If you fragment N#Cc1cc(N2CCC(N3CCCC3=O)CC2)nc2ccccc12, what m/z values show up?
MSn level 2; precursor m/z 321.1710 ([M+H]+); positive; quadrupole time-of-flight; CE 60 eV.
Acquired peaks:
strong (>30%): 182.0723 153.0453
medium (5-30%): 208.0878 207.0809 194.0724 193.0667 181.0768 155.0613 126.0344
weak (<5%): 220.0886 206.0720 171.0560 169.0663 124.0760 96.0810
CCS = 177.5
